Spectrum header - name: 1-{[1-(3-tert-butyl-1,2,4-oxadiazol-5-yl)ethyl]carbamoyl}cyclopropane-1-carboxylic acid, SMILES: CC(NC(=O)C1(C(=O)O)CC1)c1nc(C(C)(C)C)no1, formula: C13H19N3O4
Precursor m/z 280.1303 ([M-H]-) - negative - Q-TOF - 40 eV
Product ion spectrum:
[84.0462, 100]
[110.0363, 37]
[126.0559, 14]
[151.0873, 13]
[108.0457, 11]
[135.0547, 4]
[85.0414, 3]
[153.0659, 3]
Ion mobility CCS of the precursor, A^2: 175.9
